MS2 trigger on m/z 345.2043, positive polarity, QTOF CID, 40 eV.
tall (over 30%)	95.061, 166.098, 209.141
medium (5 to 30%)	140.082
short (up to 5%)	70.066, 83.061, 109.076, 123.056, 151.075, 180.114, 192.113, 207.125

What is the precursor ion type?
[M+H]+
Identify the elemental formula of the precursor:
C17H25N6O2+
Give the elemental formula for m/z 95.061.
C5H7N2+
Best-fit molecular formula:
C17H24N6O2
Unsaturation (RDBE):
9
Resolved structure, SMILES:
COc1cc(C)nc(N2CCN(C(=O)CCc3cnn(C)c3)CC2)n1
